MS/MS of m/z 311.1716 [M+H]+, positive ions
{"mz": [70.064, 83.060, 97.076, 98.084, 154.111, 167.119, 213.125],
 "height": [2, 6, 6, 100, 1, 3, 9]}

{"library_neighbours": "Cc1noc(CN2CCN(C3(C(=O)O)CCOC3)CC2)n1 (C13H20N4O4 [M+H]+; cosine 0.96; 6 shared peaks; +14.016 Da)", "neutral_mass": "310.1641", "candidate_formulas": "C14H22N4O4 (+0.7 ppm), C14H30O3S2 (+2.2 ppm), C9H23ClN8O2 (+3.5 ppm), C13H25F2N2O2P (+6.9 ppm), C14H22F4N2O (-8.1 ppm); 23 CHNOPSFCl formulas within 10 ppm", "formula": "C14H22N4O4", "fragments": "213.125 C10H17N2O3+; 167.119 C9H15N2O+; 98.084 C5H10N2+; 97.076 C5H9N2+; 83.060 C4H7N2+", "rdbe": "6", "smiles": "CCc1nc(CN2CCN(C3(C(=O)O)CCOC3)CC2)no1", "instrument": "Bruker timsTOF Pro 2", "collision_energy": "40 eV", "ccs": "173.4"}
